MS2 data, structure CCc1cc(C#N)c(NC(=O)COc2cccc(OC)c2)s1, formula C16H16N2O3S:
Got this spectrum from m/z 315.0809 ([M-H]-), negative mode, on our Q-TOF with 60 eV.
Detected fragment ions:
high (over 30%): 108.0222 [C6H4O2-]. mid (5 to 30%): 80.0275 [C5H4O-] 101.0153 116.0379 117.0459 121.0290 [C7H5O2-] 123.0450 [C7H7O2-] 135.0019 [C6H3N2S-] 150.0263 [C7H6N2S-]. low (up to 5%): 74.0039 81.9765.
CCS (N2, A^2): 174.4
